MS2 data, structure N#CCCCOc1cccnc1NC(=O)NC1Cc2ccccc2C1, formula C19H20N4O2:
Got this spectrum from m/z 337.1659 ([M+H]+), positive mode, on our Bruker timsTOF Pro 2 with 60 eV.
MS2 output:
66.035:2[C4H4N+] 82.053:12[C4H6N2+] 84.045:3[C4H6NO+] 91.055:12[C7H7+] 93.045:24[C5H5N2+] 94.029:36[C5H4NO+] 110.048:58[C5H6N2O+] 111.056:100[C5H7N2O+] 115.055:26[C9H7+] 117.070:30[C9H9+] 137.035:17[C6H5N2O2+] 178.098:5[C9H12N3O+]
CCS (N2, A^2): 184.3
